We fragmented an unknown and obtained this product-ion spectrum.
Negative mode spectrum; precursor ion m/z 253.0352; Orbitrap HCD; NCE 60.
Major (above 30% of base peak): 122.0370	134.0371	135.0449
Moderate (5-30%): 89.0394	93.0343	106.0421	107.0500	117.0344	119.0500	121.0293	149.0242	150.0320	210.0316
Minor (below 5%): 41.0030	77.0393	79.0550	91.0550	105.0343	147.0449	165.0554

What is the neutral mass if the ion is [M-H]-? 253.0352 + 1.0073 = 254.0425 Da.
Candidates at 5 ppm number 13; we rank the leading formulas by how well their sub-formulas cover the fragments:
C11H10O7 -0.7 ppm, 94%
C12H11FO3S +4.7 ppm, 94%
C9H12F2O4S +0.2 ppm, 89%
Candidate C11H10O7 preferred (-0.7 ppm, RDBE 7); candidates such as C12H11FO3S achieve the same coverage only with more heteroatom kinds.
How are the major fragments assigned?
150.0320 C8H6O3-, loss of C3H3O4
135.0449 C8H7O2-, loss of C3H2O5
134.0371 C8H6O2-, loss of C3H3O5
122.0370 C7H6O2-, loss of C4H3O5
107.0500 C7H7O-, loss of C4H2O6
From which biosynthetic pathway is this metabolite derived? Polyketides / Cyclic polyketides / Phthalide derivatives
Producer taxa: Coccomyces strobi
Thus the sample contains (+/-)-strobide B (C11H10O7), drawn as COc1c(C)c(O)c(C(=O)O)c2c1C(=O)OC2O.
